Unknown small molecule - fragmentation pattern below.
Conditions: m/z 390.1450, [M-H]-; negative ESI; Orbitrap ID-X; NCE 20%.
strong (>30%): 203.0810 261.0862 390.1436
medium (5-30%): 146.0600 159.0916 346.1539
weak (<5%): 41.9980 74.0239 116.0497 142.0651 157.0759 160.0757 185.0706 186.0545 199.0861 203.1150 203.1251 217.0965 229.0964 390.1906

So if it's [M-H]-, the molecule itself is 390.1450 + 1.0073 = 391.1523 Da.
There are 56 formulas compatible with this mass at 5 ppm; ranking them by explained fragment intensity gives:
C12H19F2N9O4 -1.4 ppm, 100%
C22H21N3O4 -2.4 ppm, 100%
C13H23FN7O4P -2.7 ppm, 100%
Tied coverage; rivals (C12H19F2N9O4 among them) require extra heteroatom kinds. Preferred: C22H21N3O4, -2.4 ppm, RDBE 14.
Subformula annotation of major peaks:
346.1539 C21H20N3O2-, loss of carbon dioxide (CO2)
261.0862 C13H13N2O4-, loss of C9H7N
217.0965 C12H13N2O2-, loss of C10H7NO2
203.0810 C11H11N2O2-, loss of C11H9NO2
159.0916 C10H11N2-, loss of C12H9NO4
146.0600 C9H8NO-, loss of C13H12N2O3
74.0239 C2H4NO2-, loss of C20H16N2O2; glycinate
Fragment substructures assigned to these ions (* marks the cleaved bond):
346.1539 *C(Cc1c[nH]c2ccccc12)NC(=O)Cn1ccc2cc(OC)ccc21
261.0862 *C(NC(=O)Cn1ccc2cc(OC)ccc21)C(=O)O
217.0965 *C(*)NC(=O)Cn1ccc2cc(OC)ccc21
159.0916 *NC(*)Cc1c[nH]c2ccccc12
The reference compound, COc1ccc2c(ccn2CC(=O)NC(Cc2c[nH]c3ccccc23)C(=O)O)c1, has the formula C22H21N3O4.
Which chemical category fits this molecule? Organic acids and derivatives > Carboxylic acids and derivatives
